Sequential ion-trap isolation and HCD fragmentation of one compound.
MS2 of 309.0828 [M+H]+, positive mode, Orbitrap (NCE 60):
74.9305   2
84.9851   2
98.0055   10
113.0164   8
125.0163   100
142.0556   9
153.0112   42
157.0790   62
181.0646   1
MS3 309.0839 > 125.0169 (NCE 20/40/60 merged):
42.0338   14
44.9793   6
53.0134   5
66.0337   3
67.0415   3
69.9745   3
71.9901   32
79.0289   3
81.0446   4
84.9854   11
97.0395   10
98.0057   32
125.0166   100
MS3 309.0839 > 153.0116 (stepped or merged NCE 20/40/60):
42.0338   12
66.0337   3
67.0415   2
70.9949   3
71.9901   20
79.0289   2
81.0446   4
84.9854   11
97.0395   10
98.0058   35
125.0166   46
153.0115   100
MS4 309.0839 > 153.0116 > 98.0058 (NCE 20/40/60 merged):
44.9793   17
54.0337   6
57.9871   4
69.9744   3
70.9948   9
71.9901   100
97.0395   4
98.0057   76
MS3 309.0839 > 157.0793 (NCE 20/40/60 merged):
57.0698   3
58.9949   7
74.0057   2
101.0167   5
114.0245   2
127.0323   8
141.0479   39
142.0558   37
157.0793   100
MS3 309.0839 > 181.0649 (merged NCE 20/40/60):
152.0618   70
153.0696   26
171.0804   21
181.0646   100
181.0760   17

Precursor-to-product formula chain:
C13H17N4OS2+ -(C8H12N2OS)-> C5H5N2S+
C13H17N4OS2+ -(C7H12N2S)-> C6H5N2OS+ -(C2HNO)-> C4H4NS+
C13H17N4OS2+ -(C6H4N2OS)-> C7H13N2S+
- Empirical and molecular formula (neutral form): C13H16N4OS2
- Propose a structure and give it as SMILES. CC(C)(C)c1csc(NC(=O)CSc2ncccn2)n1
- Proposed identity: N-(4-tert-butyl-1,3-thiazol-2-yl)-2-(2-pyrimidinylsulfanyl)acetamide
